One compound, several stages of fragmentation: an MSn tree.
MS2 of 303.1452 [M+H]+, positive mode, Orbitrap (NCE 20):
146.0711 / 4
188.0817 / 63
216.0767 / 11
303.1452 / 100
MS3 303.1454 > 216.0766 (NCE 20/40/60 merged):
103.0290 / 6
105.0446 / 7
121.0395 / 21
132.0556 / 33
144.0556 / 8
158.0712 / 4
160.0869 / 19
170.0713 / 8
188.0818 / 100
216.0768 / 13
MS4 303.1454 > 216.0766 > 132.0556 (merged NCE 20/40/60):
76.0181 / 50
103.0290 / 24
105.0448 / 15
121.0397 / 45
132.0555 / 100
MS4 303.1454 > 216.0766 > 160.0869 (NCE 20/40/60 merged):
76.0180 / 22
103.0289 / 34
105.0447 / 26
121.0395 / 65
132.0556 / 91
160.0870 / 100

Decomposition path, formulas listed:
C15H19N4O3+ -(C4H9NO)-> C11H10N3O2+ -(C4H4O2)-> C7H6N3+
C15H19N4O3+ -(C4H9NO)-> C11H10N3O2+ -(C2O2)-> C9H10N3+
Provide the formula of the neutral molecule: C15H18N4O3
Canonical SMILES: N#Cc1ccnc(N2CCOC(C(=O)N3CCOCC3)C2)c1
